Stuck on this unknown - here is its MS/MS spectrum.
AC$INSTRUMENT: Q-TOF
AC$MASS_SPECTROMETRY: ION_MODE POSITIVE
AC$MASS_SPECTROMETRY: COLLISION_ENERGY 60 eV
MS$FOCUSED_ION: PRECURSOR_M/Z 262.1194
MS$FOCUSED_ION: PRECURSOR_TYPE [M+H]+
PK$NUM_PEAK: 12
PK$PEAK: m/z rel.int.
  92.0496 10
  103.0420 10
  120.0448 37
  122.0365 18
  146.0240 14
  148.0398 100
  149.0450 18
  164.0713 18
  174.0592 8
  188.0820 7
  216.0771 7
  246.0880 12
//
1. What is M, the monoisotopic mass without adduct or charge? 261.1113
2. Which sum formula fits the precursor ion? C13H16N3O3+
3. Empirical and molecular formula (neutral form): C13H15N3O3
4. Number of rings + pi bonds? 8
5. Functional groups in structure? methoxy; benzene ring
6. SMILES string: c1cc(-c2nnc3n2CCOC3)cc(OC)c1OC
